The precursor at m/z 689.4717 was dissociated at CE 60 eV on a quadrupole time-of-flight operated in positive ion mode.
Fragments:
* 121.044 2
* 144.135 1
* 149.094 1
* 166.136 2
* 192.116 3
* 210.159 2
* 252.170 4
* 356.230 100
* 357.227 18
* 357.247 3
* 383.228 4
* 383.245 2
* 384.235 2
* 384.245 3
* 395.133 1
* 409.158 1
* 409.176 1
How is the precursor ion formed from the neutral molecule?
[2M+Na]+
What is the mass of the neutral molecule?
333.2416
What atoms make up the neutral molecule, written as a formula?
C19H31N3O2
What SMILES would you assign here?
CCC(OC1CCCCC1)C(=O)N1CCC(Cc2cnn(C)c2)C1
